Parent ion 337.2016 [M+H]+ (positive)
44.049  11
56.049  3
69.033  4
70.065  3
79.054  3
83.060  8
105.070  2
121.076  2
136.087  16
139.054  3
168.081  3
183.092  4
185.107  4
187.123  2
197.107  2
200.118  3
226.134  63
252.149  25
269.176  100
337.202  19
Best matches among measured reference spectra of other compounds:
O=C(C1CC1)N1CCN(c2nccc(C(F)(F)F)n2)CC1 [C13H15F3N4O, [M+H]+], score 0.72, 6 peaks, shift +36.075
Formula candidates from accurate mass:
C20H32S2 (-0.7 ppm), C20H24N4O (-2.0 ppm), C12H26ClFN8 (-2.9 ppm), C14H29ClN4O3 (+4.5 ppm); 13 CHNOPSFCl formulas within 5 ppm
Provide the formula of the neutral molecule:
C20H24N4O
Formula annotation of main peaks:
269.176 C16H21N4+, 252.149 C16H18N3+, 226.134 C14H16N3+
Annotated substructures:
amide; benzene ring; piperazine
Tentative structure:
Cc1ccc(-c2ccc(N3CCN(C(=O)C4CC4)CC3)nn2)c(C)c1
Instrument:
Orbitrap ID-X, MSn scans merged into one pseudo-MS2
Collision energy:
merged NCE 20/40/45/60
